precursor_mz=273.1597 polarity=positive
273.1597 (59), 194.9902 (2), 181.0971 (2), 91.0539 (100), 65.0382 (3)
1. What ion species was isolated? [M+H]+
2. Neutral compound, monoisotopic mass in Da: 272.1525
3. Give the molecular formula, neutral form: C16H20N2O2
4. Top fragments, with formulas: 91.0539 C7H7+
5. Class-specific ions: 91.0539 = benzyl/tropylium
6. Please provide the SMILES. O=C1CC2(CCN(Cc3ccccc3)CC2)CC(=O)N1
7. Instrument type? Orbitrap ID-X
8. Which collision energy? NCE 20/30/60 merged
